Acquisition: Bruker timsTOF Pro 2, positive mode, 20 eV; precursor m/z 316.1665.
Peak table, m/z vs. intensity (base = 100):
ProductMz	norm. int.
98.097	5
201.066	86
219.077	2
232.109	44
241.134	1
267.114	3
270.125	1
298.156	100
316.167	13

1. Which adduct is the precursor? [M+H]+
2. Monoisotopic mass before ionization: 315.1583
3. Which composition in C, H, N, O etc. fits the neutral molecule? C17H21N3O3
4. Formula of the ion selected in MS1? C17H22N3O3+
5. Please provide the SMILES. COc1ccccc1-c1cc(C(=O)N(C)CC2(CO)CC2)[nH]n1
